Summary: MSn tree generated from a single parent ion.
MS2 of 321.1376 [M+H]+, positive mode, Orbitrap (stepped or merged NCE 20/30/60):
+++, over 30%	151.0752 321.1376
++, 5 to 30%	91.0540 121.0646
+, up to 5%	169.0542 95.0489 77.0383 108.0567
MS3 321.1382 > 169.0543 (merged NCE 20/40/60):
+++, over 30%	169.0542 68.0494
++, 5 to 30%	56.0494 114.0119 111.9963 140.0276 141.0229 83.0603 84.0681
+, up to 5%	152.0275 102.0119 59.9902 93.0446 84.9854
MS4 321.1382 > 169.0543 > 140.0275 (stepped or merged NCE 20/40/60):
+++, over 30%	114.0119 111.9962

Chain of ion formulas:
C15H21N4O2S+ -(C9H12O2)-> C6H9N4S+ -(CH3N)-> C5H6N3S+
Q: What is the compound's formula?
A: C15H20N4O2S
Q: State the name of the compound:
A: 1-[(3,5-dimethoxyphenyl)methyl]-4-(1,2,5-thiadiazol-3-yl)piperazine
Q: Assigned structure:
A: COc1cc(CN2CCN(c3cnsn3)CC2)cc(OC)c1
